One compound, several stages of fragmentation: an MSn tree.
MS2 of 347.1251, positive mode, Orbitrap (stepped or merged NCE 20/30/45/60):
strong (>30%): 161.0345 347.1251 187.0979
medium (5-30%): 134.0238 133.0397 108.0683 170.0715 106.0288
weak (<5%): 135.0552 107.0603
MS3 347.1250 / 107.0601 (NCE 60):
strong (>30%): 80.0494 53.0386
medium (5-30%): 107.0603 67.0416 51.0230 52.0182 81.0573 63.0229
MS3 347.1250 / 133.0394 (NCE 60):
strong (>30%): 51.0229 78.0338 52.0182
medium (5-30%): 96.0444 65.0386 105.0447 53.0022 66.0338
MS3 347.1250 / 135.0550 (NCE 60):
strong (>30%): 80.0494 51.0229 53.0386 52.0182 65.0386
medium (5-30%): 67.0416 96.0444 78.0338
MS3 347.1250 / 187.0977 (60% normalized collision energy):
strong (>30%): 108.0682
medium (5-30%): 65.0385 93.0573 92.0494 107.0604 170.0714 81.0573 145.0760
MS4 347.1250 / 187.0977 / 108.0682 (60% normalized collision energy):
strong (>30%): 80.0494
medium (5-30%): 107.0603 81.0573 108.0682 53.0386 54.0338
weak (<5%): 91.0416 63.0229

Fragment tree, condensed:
C18H15N6O2+, minus C12H8N4O2 gives C6H7N2+
C18H15N6O2+, minus C11H10N4O gives C7H5N2O+
C18H15N6O2+, minus C11H8N4O gives C7H7N2O+
C18H15N6O2+, minus C8H4N2O2 gives C10H11N4+, minus C4H3N2 gives C6H8N2+
Anyone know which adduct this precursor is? [M+H]+. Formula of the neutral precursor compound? C18H14N6O2. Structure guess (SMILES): O=C(Nc1ccc(Nc2ncccn2)cc1)c1cn[nH]c1-c1ccco1.
